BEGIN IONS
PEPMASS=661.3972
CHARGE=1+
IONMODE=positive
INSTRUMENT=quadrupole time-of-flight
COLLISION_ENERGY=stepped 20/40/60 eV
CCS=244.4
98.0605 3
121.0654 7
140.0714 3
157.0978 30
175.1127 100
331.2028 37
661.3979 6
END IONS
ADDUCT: [2M+H]+
FORMULA: C19H26N2O3
FRAGMENTS: 331.2028 C19H27N2O3+, 175.1127 C12H15O+, 157.0978 C7H13N2O2+
SMILES: O=C(CC1CCCC(=O)N1)NC1(c2ccc(OC)cc2)CCCC1
